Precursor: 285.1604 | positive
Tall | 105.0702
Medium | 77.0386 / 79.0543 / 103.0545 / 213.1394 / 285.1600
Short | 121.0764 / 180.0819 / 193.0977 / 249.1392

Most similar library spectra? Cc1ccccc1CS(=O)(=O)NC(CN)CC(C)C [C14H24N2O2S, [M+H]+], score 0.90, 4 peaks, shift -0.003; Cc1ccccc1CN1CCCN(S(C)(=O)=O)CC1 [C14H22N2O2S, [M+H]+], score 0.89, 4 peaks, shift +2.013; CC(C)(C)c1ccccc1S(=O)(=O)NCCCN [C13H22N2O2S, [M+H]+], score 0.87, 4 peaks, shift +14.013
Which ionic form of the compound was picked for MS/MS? [M+H]+
Provide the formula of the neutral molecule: C17H20N2O2
Major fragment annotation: 249.1392 C17H17N2+; 213.1394 C14H17N2+; 105.0702 C8H9+; 103.0545 C8H7+; 79.0543 C6H7+; 77.0386 C6H5+
What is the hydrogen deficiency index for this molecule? 9
What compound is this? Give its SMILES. Cc1ccccc1CNc1ccccc1NC(=O)C(C)O
Identify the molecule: 2-hydroxy-N-(2-{[(2-methylphenyl)methyl]amino}phenyl)propanamide
MS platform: Bruker timsTOF Pro 2
Energy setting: stepped 20/40/60 eV
CCS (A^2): 164.6
